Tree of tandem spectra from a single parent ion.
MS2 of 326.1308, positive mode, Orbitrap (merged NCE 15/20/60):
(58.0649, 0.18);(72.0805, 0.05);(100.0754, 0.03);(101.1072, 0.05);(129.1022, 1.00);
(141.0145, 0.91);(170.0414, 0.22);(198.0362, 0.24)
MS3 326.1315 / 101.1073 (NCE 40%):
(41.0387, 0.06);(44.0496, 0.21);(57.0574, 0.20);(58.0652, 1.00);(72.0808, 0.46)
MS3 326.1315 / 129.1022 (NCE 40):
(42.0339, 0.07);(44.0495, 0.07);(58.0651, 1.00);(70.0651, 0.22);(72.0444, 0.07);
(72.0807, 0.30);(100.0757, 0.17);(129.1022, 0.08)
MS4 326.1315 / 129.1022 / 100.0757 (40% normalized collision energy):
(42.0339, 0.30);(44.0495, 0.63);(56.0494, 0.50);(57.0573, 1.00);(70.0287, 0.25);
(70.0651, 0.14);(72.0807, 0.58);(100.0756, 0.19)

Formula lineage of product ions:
C15H18F2N3O3+, minus C10H5F2NO3 gives C5H13N2+
C15H18F2N3O3+, minus C9H5F2NO2 gives C6H13N2O+, minus CH3N gives C5H10NO+
1. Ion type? [M+H]+
2. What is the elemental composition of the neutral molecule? C15H17F2N3O3
3. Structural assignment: c1c(F)ccc(C(=O)NCC(=O)N2CC(=O)N(C)C(C)C2)c1F
